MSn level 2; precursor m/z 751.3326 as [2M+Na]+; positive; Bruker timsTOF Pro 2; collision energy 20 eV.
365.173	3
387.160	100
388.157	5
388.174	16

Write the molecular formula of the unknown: C18H22F2N4O2. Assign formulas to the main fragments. 387.160 C18H22F2N4NaO2+.
